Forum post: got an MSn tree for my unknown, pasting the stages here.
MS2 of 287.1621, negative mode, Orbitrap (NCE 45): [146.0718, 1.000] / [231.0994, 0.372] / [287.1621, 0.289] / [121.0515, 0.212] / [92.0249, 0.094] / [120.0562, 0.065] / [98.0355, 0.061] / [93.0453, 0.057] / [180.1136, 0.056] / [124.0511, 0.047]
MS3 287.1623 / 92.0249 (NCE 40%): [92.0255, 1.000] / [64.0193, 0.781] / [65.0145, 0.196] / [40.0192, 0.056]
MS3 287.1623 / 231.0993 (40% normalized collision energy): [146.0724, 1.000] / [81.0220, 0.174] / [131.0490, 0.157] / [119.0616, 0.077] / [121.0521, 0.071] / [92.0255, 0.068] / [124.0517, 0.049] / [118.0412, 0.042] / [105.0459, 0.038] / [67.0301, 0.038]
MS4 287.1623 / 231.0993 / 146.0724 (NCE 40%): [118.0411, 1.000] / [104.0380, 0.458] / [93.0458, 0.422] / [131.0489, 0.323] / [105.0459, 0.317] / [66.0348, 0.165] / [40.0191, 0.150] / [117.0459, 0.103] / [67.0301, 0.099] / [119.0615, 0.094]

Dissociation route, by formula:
C14H19N6O-, minus C4H8 gives C10H11N6O-
- What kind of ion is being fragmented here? [M-H]-
- Best-fit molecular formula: C14H20N6O
- Structure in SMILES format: CN(C(=O)c1n[nH]nc1-c1ccnn1C)C1CC(C)(C)C1
